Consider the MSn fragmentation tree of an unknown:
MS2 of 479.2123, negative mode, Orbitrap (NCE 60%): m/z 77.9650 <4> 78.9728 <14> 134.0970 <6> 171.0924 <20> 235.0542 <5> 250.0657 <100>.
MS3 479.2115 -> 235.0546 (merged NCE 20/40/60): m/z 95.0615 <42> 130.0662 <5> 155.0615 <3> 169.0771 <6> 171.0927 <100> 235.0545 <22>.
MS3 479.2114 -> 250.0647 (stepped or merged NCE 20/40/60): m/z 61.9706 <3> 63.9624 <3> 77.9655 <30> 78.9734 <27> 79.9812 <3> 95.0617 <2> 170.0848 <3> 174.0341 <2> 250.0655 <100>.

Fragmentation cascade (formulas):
C26H31N4O3S- -(C15H20N2O)-> C11H11N2O2S-
C26H31N4O3S- -(C15H19NO)-> C11H12N3O2S-
adduct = [M-H]-
formula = C26H32N4O3S
smiles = Cc1cc(C)c(NC(=O)C2CCN(S(=O)(=O)c3c(C)nn(-c4ccccc4)c3C)CC2)c(C)c1
name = 1-[(3,5-DIMETHYL-1-PHENYL-1H-PYRAZOL-4-YL)SULFONYL]-N-(2,4,6-TRIMETHYLPHENYL)PIPERIDINE-4-CARBOXAMIDE
